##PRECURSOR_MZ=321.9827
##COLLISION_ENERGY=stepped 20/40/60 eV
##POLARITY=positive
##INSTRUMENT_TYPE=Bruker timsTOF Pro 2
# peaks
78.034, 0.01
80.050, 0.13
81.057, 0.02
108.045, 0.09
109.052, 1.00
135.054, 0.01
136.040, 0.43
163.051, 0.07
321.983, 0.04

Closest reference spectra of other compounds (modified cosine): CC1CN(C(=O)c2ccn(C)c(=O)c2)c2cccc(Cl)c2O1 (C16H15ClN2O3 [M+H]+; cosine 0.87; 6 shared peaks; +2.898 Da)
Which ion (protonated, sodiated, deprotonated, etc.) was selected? [M+H]+
Provide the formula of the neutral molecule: C12H8BrN3O3
Which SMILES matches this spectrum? Cn1ccc(-c2nc(-c3ccc(Br)o3)no2)cc1=O
